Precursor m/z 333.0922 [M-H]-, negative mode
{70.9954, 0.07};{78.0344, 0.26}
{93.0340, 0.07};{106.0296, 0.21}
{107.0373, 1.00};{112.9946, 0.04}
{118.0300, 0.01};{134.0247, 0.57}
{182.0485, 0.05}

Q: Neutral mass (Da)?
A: 334.0987
Q: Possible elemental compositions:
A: C10H24Cl2N4O2S (-0.7 ppm), C16H18N2O4S (+2.2 ppm), C11H19ClN6O2S (+4.8 ppm), C11H18F4N2O3S (+6.1 ppm), C9H18F3N4O4P (-6.9 ppm); 89 CHNOPSFCl formulas within 10 ppm
Q: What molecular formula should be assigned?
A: C16H18N2O4S
Q: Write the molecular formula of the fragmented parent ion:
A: C16H17N2O4S-
Q: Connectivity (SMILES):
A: CC(C)(C)c1nc(CC(=O)Nc2ccc(O)c(C(=O)O)c2)cs1
Q: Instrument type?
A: Bruker timsTOF Pro 2
Q: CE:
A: 60 eV
Q: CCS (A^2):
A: 176.3
